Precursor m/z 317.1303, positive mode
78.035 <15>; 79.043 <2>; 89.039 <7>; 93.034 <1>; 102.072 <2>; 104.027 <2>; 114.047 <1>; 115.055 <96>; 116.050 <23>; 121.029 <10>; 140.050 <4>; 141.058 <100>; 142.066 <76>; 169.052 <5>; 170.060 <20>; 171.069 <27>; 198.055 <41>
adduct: [M+H]+
formula: C17H17FN2O3
smiles: O=C(c1ccc(Oc2cccnc2)cc1)N1CC(F)CC1CO
instrument: Bruker timsTOF Pro 2
collision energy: 60 eV
ccs: 179.5
